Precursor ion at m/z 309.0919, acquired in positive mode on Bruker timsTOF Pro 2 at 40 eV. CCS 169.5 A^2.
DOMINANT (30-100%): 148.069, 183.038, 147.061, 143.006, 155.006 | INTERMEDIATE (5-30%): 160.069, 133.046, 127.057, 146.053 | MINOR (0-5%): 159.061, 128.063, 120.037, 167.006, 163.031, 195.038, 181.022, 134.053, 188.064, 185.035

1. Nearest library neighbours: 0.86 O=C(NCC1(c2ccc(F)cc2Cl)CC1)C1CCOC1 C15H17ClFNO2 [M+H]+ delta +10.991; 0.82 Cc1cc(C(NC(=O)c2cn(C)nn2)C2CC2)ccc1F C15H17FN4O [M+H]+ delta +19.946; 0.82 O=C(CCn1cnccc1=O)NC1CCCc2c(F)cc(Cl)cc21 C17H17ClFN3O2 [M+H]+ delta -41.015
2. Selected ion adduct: [M+H]+
3. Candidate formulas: C14H14ClFN4O (+2.0 ppm), C14H16F4OS (-3.8 ppm), C14H16N2O4S (+5.0 ppm), C7H11ClF2N10 (+7.0 ppm), C11H18ClFN4OS (-9.0 ppm); 63 CHNOPSFCl formulas within 10 ppm
4. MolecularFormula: C14H14ClFN4O
5. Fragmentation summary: 183.038 C10H9ClF+, 155.006 C8H5ClF+, 148.069 C10H9F+, 147.061 C10H8F+, 146.053 C10H7F+, 143.006 C7H5ClF+, 133.046 C9H6F+
6. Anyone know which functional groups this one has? amide; benzene ring; aryl fluoride; aryl chloride
7. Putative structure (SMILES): O=C(Cn1ccnn1)NCC1(c2ccc(F)cc2Cl)CC1
